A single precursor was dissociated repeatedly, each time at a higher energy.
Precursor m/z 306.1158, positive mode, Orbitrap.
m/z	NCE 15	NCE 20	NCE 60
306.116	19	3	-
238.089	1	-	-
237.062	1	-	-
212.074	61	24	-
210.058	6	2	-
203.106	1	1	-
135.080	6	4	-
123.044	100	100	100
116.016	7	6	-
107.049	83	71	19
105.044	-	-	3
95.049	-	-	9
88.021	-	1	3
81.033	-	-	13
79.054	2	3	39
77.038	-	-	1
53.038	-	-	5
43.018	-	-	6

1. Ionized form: [M+H]+
2. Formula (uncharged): C16H19NO3S
3. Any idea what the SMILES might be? Cc1cc(C(=O)N2CCSC(c3ccco3)CC2)c(C)o1
